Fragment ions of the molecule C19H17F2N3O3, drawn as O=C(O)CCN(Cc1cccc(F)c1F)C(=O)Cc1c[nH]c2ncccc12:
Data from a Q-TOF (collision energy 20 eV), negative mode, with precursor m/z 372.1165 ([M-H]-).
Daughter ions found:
# +++ [30-100%]
214.0684 [C10H10F2NO2-]
# ++ [5-30%]
200.0496 / 300.0952 [C16H12F2N3O-] / 326.1176 / 372.1149 [C19H16F2N3O3-]
# + [0-5%]
113.0209 [C6H3F2-] / 151.0388 / 294.0917
